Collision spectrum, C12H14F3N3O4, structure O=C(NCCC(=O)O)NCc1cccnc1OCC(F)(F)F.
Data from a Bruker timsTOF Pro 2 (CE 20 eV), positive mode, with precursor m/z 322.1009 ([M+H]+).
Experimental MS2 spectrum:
strong (>30%): 233.0537 [C9H8F3N2O2+] 90.0551 [C3H8NO2+] 304.0909 [C12H13F3N3O3+] 190.0480 [C8H7F3NO+]
medium (5-30%): 322.1017 [C12H15F3N3O4+]
weak (<5%): 207.0742 [C8H10F3N2O+] 72.0448 [C3H6NO+] 262.0791 [C10H11F3N3O2+]
